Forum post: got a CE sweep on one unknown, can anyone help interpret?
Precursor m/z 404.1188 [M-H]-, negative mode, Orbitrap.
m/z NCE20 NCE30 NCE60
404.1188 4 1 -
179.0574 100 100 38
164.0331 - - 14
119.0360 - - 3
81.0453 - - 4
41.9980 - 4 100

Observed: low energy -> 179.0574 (C7H7N4O2-) base peak; high energy -> 41.9980 (CNO-) base peak.
FRAGMENTS: 179.0574 C7H7N4O2-, 41.9980 CNO-
FORMULA: C18H17F2N5O4
SMILES: Cn1ccnc1C1(CNC(=O)c2ccc(OC3CC3(F)F)cc2)NC(=O)NC1=O
